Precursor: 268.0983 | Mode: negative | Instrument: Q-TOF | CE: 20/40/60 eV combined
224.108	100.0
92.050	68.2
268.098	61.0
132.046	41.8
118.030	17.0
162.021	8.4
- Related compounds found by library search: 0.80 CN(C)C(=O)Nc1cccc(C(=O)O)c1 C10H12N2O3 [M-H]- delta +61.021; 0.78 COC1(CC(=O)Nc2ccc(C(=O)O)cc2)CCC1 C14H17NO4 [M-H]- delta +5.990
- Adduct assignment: [M-H]-
- What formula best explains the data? C16H15NO3
- Precursor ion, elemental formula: C16H14NO3-
- Interpreted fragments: 224.108 C15H14NO-, 162.021 C8H4NO3-, 132.046 C8H6NO-, 118.030 C7H4NO-, 92.050 C6H6N-
- In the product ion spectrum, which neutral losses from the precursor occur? CO2 (carbon dioxide) to 224.108
- Structure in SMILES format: Cc1ccc(CC(=O)Nc2ccc(C(=O)O)cc2)cc1
